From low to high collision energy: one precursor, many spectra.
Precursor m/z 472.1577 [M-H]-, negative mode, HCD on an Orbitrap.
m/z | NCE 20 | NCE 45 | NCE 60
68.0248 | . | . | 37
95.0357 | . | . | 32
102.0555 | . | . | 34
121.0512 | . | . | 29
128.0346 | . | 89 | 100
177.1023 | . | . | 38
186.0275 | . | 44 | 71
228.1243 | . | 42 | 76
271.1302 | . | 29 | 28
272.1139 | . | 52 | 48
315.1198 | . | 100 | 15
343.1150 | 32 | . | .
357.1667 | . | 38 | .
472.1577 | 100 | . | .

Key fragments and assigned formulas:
357.1667 C17H21N6O3-, 343.1150 C15H15N6O4-, 102.0555 C4H8NO2-, 95.0357 C3H3N4-
Candidate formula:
C20H23N7O7
What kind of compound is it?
Pteridines and derivatives / Pterins and derivatives
Proposed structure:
Nc1nc(=O)c2c([nH]1)NCC(CNc1ccc(C(=O)NC(CCC(=O)O)C(=O)O)cc1)N2C=O
Annotated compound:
Calcium levofolinate
